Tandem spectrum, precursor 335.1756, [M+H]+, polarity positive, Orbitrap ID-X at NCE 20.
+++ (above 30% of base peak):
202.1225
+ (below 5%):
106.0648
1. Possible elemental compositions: C21H22N2O2 (+0.6 ppm), C14H22N8S (-1.5 ppm), C16H25F3N2S (-2.2 ppm), C18H26ClF3 (+2.4 ppm), C20H27ClO2 (-4.9 ppm); 21 CHNOPSFCl formulas within 5 ppm
2. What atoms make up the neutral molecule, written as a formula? C21H22N2O2
3. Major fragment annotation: 202.1225 C13H16NO+, 106.0648 C7H8N+
4. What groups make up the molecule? amide, nitrile, benzene ring
5. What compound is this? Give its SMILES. N#CCc1ccc(OCc2cccc(NC(=O)C3CCCC3)c2)cc1
